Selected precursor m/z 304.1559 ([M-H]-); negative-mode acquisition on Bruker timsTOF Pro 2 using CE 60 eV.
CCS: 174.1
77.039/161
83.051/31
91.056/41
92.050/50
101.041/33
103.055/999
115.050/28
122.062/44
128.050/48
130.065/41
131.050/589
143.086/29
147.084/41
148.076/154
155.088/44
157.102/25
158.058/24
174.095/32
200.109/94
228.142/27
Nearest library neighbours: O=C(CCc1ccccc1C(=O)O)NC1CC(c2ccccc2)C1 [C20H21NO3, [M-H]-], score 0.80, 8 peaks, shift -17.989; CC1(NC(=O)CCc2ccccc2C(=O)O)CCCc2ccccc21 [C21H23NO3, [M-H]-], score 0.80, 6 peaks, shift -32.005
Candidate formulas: C10H23N7O2S (-0.7 ppm), C17H23NO4 (+1.5 ppm), C10H20FN7O3 (+6.6 ppm), C14H27NO4S (-9.5 ppm), C15H22F3NO2 (+9.5 ppm); 18 CHNOPSFCl formulas within 10 ppm
Deduce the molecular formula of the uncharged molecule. C17H23NO4
Assigned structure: COC1CCCCC1NC(=O)CCc1ccccc1C(=O)O
